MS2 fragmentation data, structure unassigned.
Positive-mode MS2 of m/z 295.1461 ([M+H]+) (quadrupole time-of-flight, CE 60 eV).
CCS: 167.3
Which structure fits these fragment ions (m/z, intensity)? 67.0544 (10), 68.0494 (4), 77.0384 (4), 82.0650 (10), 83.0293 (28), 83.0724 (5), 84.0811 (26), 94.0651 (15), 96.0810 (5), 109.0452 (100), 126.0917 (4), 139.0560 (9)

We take [M+H]+, so the intact neutral weighs 295.1461 - 1.0073 = 294.1388 Da.
Taking C15H19FN2O3 from the 26 candidates at 10 ppm (+2.9 ppm error, RDBE 7).
Top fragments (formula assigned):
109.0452 C7H6F+, loss of C8H14N2O3; fluorobenzyl
94.0651 C6H8N+, loss of C9H12FNO3
84.0811 C5H10N+, loss of C10H10FNO3; tetrahydropyridinium (piperidine type)
83.0293 C5H4F+, loss of C10H16N2O3
82.0650 C5H8N+, loss of C10H12FNO3
Fragment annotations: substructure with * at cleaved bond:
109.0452 *c1cc(F)ccc1C
84.0811 *C1CCCN(*)C1
82.0650 *C1CCCN(*)C1
These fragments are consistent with 1-[2-(5-fluoro-2-methylphenoxy)acetyl]piperidine-3-carboxamide, C15H19FN2O3 (Cc1ccc(F)cc1OCC(=O)N1CCCC(C(N)=O)C1).
